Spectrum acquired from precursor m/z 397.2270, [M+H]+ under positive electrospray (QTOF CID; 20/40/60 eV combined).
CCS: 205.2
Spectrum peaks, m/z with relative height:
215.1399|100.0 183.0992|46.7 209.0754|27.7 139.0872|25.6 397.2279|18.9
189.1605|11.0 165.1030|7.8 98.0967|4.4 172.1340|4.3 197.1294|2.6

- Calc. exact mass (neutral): 396.2195
- Assign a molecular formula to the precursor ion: C19H33N4O3S+
- Product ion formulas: 215.1399 C10H19N2O3+; 209.0754 C10H13N2OS+; 139.0872 C7H11N2O+
- Any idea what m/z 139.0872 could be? C7H11N2O+
- Which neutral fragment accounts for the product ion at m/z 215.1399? C9H14N2S
- Which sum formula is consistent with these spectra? C19H32N4O3S
- Determine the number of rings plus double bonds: 6
- Can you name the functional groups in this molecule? alcohol; methoxy; tertiary amine; urea; piperidine; thiazole
- Molecular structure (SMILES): C(C(O)COC)N1CCC(NC(=O)Nc2nc3c(s2)CCCCCC3)CC1
